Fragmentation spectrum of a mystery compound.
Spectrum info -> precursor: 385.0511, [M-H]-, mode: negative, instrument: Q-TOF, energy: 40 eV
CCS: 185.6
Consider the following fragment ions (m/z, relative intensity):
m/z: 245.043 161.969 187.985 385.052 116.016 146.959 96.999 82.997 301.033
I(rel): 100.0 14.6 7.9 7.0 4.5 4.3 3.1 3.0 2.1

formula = C13H17F3N2O4S2
smiles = O=C(COCC(F)(F)F)N1CCC(NS(=O)(=O)c2cccs2)CC1
